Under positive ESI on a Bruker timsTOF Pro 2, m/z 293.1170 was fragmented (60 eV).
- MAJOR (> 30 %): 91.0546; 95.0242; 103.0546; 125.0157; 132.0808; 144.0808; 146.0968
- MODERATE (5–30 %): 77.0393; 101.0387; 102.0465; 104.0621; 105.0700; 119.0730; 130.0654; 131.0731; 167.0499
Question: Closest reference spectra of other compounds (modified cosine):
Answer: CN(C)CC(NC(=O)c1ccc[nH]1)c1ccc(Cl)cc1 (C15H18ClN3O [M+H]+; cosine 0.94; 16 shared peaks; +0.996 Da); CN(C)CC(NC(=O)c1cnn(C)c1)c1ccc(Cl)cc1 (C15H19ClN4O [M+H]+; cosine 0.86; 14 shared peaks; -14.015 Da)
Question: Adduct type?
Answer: [M+H]+
Question: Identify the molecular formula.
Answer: C14H17ClN4O
Question: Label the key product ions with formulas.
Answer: 146.0968 C10H12N+; 144.0808 C10H10N+; 132.0808 C9H10N+; 125.0157 C7H6Cl+; 104.0621 C8H8+; 103.0546 C8H7+; 95.0242 C4H3N2O+; 91.0546 C7H7+
Question: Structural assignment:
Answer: c1cc(Cl)ccc1C(CN(C)C)NC(=O)c1cc[nH]n1
